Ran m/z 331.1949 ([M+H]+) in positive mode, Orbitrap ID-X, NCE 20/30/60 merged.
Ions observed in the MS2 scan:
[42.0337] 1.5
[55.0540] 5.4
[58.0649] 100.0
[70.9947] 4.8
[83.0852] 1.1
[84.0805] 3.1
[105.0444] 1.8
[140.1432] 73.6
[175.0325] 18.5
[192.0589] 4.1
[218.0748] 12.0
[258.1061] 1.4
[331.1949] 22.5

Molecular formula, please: C18H26N4S
Functional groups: secondary amine, pyridine, piperidine, thiazole
Structure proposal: C1(NCc2csc(-c3ccccn3)n2)CC(C)(C)NC(C)(C)C1
